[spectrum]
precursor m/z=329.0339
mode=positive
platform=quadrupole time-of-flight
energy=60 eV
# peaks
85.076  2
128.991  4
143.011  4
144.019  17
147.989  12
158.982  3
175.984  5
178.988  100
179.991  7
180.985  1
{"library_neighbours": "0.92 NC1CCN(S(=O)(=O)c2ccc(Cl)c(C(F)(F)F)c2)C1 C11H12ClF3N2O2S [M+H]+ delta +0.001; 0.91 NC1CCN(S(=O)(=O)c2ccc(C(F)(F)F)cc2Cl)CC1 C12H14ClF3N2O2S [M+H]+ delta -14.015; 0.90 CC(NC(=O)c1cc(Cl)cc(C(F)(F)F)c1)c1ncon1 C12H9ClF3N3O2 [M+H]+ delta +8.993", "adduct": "[M+H]+", "formula": "C11H12ClF3N2O2S", "precursor_ion": "C11H13ClF3N2O2S+", "fragments": "178.988 C7H3ClF3+; 143.011 C7H2F3+", "smiles": "NC1CCN(S(=O)(=O)c2ccc(Cl)cc2C(F)(F)F)C1"}
